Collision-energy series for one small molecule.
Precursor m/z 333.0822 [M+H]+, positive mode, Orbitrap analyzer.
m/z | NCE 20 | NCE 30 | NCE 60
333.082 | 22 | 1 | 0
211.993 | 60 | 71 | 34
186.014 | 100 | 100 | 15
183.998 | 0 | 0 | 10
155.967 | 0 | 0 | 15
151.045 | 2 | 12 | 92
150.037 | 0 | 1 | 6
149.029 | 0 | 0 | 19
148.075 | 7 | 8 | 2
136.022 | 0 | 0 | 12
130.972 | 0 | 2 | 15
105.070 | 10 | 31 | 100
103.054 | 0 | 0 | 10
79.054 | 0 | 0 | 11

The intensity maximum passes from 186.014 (C8H9ClNS+) at low energy to 105.070 (C8H9+) at high energy.
fragments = 211.993 C9H7ClNOS+; 186.014 C8H9ClNS+; 155.967 C6H3ClNS+; 151.045 C8H9NS+; 149.029 C8H7NS+; 136.022 C7H6NS+; 105.070 C8H9+; 103.054 C8H7+
formula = C17H17ClN2OS
name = 2-chloro-4-ethyl-N-(2-phenylethyl)-4H-thieno[3,2-b]pyrrole-5-carboxamide
smiles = CCn1c(C(=O)NCCc2ccccc2)cc2sc(Cl)cc21
